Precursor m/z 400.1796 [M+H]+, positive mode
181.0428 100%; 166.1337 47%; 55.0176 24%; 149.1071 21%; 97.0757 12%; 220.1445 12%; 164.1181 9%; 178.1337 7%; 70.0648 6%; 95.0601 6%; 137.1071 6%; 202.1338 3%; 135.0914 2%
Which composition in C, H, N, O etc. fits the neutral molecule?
C20H25N5O2S
Which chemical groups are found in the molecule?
amide; piperidine; thiophene; pyrazole; pyrimidine
Inferred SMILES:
Cc1cc(C2CCCN(C(=O)CCn3cnc4sc(C)c(C)c4c3=O)C2)n[nH]1
Molecule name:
5,6-dimethyl-3-{3-[3-(3-methyl-1H-pyrazol-5-yl)piperidin-1-yl]-3-oxopropyl}-3H,4H-thieno[2,3-d]pyrimidin-4-one
Instrument:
Orbitrap ID-X
Energy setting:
NCE 60%
